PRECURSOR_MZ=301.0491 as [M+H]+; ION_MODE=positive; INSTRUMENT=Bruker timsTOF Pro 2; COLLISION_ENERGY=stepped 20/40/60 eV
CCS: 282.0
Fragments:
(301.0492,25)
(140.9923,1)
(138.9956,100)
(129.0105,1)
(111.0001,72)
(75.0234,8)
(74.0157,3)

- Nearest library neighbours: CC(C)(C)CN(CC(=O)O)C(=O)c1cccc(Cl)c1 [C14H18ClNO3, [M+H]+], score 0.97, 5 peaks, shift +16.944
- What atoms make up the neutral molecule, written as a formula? C14H9ClN4O2
- Product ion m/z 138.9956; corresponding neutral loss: C7H6N4O
- In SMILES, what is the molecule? O=C(Oc1ccc(-n2cnnn2)cc1)c1cccc(Cl)c1
